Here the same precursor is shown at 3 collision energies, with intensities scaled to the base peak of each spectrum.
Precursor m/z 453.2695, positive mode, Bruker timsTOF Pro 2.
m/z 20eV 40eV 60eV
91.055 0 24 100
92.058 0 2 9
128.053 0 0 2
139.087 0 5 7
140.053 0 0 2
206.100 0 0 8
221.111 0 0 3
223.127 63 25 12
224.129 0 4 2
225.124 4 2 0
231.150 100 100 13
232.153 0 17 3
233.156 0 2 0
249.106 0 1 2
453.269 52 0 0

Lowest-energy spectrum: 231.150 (C14H19N2O+) on top. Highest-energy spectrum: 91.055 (C7H7+) on top.
Adduct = [M+H]+
Fragments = 231.150 C14H19N2O+, 223.127 C12H19N2S+, 91.055 C7H7+
Formula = C26H36N4OS
Smiles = CC(NC(=O)N1CCC(c2nc3c(s2)CCCC3)CC1)C1CCN(Cc2ccccc2)C1
